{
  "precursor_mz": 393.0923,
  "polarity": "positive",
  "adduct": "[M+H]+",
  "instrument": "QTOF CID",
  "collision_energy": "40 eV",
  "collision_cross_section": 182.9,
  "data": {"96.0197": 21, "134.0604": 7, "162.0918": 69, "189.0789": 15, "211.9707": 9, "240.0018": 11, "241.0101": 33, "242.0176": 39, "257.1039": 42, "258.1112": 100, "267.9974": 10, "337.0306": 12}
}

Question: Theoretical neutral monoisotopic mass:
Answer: 392.0848
Question: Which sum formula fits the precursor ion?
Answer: C17H22BrN4O2+
Question: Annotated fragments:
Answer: 258.1112 C13H14N4O2+; 257.1039 C13H13N4O2+; 162.0918 C10H12NO+
Question: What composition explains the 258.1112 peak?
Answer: C13H14N4O2+
Question: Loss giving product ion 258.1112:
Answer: C4H8Br
Question: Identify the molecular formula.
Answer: C17H21BrN4O2
Question: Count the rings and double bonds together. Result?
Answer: 9
Question: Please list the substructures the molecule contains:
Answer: amide, benzene ring, aryl bromide
Question: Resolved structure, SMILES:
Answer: Cc1cc2c(cc1Br)N(C(=O)c1ncn(C(C)(C)C)n1)CC(C)O2
Question: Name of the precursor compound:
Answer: 6-bromo-4-(1-tert-butyl-1H-1,2,4-triazole-3-carbonyl)-2,7-dimethyl-3,4-dihydro-2H-1,4-benzoxazine
